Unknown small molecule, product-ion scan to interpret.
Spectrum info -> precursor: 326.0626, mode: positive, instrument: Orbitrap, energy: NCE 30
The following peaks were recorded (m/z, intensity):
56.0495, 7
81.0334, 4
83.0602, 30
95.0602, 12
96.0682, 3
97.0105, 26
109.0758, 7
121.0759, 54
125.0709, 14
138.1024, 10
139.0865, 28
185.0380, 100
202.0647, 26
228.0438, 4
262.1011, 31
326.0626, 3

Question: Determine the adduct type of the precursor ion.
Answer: [M+H]+
Question: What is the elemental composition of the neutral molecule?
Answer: C13H15N3O3S2
Question: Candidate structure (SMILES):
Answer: Cn1ccnc1S(=O)(=O)C1CN(C(=O)Cc2ccsc2)C1
